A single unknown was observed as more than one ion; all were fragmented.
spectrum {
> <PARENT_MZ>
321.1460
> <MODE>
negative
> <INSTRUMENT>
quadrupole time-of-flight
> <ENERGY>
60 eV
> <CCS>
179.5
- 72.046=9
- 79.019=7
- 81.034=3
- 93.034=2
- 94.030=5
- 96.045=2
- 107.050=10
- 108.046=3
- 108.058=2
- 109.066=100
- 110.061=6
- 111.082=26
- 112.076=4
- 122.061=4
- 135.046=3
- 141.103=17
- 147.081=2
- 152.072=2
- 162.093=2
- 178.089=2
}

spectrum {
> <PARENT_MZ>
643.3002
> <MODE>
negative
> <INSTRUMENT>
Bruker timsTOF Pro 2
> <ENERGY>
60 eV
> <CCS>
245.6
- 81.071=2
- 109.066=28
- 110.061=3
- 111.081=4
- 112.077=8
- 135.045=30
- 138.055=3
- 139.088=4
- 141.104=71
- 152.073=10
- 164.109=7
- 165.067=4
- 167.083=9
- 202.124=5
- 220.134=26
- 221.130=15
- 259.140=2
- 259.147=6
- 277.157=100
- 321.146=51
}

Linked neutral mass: 322.1533 from 321.1460 as [M-H]-, 322.1537 from 643.3002 as [2M-H]-
Q: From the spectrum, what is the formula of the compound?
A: C16H22N2O5
Q: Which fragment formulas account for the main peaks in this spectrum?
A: from the [2M-H]- precursor, 321.146 C16H21N2O5-, 277.157 C15H21N2O3-, 141.104 C7H13N2O-, 135.045 C8H7O2-, 109.066 C7H9O-
Q: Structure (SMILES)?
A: CCc1oc(C(=O)N2CC(C(=O)NC)CCC2C(=O)O)cc1C
Q: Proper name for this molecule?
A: (2S,5S)-1-(5-ethyl-4-methylfuran-2-carbonyl)-5-(methylcarbamoyl)piperidine-2-carboxylic acid
